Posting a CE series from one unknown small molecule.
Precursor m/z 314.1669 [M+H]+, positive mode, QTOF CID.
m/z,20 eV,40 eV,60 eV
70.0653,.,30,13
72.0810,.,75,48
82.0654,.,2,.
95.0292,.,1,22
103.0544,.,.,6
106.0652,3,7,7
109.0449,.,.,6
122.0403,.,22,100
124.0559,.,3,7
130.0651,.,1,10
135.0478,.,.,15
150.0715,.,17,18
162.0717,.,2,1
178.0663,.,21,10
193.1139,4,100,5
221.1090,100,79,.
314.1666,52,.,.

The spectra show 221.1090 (C12H14FN2O+) as the strongest signal at low energy, with 122.0403 (C7H5FN+) taking its place at high energy.
1. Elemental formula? C18H20FN3O
2. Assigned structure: CN(CCc1ccccn1)C1CCN(c2ccccc2F)C1=O
3. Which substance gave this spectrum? 1-(2-fluorophenyl)-3-{methyl[2-(pyridin-2-yl)ethyl]amino}pyrrolidin-2-one
